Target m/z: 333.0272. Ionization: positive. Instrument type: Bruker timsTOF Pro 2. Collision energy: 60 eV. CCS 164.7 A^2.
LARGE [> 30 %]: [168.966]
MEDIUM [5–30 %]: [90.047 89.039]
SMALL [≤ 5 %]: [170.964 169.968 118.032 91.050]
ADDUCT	[M+H]+
FORMULA	C12H17BrN2O2S
SMILES	NCC1CCCN1S(=O)(=O)Cc1ccc(Br)cc1
